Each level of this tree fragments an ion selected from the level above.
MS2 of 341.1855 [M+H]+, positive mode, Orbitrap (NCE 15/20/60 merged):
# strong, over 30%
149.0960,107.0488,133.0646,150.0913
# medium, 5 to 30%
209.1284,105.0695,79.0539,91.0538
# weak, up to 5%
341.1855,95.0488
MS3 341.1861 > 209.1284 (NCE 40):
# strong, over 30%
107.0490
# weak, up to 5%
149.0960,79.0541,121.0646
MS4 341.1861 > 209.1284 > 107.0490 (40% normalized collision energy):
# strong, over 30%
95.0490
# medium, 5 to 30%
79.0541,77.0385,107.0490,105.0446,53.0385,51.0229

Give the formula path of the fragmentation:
C20H25N2O3+ -(C9H8O)-> C11H17N2O2+ -(C4H10N2O)-> C7H7O+
Formula	C20H24N2O3
Smiles	CC(C)Oc1ccccc1CNC(=O)NC1c2ccccc2CC1O
